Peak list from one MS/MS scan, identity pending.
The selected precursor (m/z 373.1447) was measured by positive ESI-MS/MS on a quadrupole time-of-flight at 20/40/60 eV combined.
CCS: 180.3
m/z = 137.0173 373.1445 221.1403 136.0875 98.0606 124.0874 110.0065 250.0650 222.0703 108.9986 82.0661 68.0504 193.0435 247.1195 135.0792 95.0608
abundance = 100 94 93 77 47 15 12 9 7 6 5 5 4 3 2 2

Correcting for [M+H]+, the parent compound comes out at 373.1447 - 1.0073 = 372.1374 Da.
How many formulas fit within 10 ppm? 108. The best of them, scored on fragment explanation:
C14H21FN6O3S -1.5 ppm, 97%
C17H20N6O2S +1.6 ppm, 97%
C15H25N4O3PS -2.9 ppm, 97%
Equal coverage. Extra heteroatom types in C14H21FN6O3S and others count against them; C17H20N6O2S stands (+1.6 ppm, RDBE 11).
Explaining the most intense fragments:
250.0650 C11H12N3O2S+, loss of C6H9N3
222.0703 C10H12N3OS+, loss of C7H9N3O
221.1403 C11H17N4O+, loss of C6H4N2OS
137.0173 C6H5N2S+, loss of C11H16N4O2
136.0875 C7H10N3+, loss of C10H11N3O2S
124.0874 C6H10N3+, loss of C11H11N3O2S
98.0606 C5H8NO+, loss of C12H13N5OS
82.0661 C5H8N+, loss of C12H13N5O2S
68.0504 C4H6N+, loss of C13H15N5O2S
Here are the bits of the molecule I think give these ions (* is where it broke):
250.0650 *CN1CCOCC1c1nc(-c2cccs2)no1
221.1403 *C1COCCN1Cc1nnc(C2CC2)n1C
136.0875 *Cc1nnc(C2CC2)n1C
124.0874 *c1nnc(C2CC2)n1C
The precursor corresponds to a C17H20N6O2S species with structure Cn1c(CN2CCOCC2c2nc(-c3cccs3)no2)nnc1C1CC1.
Stereoisomers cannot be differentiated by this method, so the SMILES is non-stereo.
